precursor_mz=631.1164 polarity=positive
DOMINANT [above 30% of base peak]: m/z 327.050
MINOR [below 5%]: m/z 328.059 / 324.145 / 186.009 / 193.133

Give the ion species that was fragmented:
[2M+Na]+
Monoisotopic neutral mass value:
304.0630
Neutral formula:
C13H12N4O3S
Key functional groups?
carboxylic acid; amide; pyrrolidine; thiazole; pyrimidine
Proposed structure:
O=C(O)C1CCCN1C(=O)c1cnc(-c2ncccn2)s1
Which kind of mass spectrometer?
Bruker timsTOF Pro 2
Collision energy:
20/40/60 eV combined
CCS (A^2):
239.9
